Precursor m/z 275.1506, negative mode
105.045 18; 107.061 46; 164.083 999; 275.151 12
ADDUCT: [M-H]-
CANDIDATE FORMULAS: C9H21ClN8 (+0.4 ppm), C14H28OS2 (-1.0 ppm), C13H24O6 (+2.1 ppm), C14H20N4O2 (-2.7 ppm), C14H25FO2S (+7.1 ppm); 11 CHNOPSFCl formulas within 10 ppm
FORMULA: C14H20N4O2
RDBE: 7
SMILES: CN(CCC(=O)NC1CC1)C(=O)c1n[nH]c2c1CCC2
INSTRUMENT: Bruker timsTOF Pro 2
COLLISION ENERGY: 20 eV
CCS: 180.5
